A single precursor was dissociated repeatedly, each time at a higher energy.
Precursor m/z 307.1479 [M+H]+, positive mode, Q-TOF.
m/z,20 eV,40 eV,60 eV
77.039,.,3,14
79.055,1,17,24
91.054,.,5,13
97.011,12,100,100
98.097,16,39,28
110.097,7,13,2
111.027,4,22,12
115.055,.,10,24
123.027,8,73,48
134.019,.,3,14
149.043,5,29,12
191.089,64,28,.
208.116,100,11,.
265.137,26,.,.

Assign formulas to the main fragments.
265.137 C14H21N2OS+; 208.116 C12H18NS+; 191.089 C12H15S+; 149.043 C9H9S+; 134.019 C8H6S+; 123.027 C7H7S+; 111.027 C6H7S+; 110.097 C7H12N+
What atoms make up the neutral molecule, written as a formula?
C16H22N2O2S
Structure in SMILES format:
CC(=O)NCC(=O)N1CCCCCC1C=Cc1cccs1
